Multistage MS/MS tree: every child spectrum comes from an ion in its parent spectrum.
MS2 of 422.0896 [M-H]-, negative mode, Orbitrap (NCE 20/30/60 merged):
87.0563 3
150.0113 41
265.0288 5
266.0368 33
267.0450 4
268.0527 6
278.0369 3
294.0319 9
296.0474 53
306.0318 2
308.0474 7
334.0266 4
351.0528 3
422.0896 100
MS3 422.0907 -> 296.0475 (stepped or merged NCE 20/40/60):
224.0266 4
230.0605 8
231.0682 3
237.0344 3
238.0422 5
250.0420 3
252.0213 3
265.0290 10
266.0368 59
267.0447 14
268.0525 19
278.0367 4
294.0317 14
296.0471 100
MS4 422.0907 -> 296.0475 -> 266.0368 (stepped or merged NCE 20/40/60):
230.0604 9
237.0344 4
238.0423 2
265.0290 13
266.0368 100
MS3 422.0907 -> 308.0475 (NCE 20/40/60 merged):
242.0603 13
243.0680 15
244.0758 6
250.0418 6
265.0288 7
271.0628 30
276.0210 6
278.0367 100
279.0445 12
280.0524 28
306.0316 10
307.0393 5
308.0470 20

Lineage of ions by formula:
C22H17ClN3O4- -(C5H6N2O2)-> C17H11ClNO2- -(CH2O)-> C16H9ClNO-
C22H17ClN3O4- -(C4H6N2O2)-> C18H11ClNO2-
Neutral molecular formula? C22H18ClN3O4
What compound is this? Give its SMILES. CN1CC(=O)N2C(Cc3cc4c(cc3C2c2c[nH]c3ccc(Cl)cc23)OCO4)C1=O
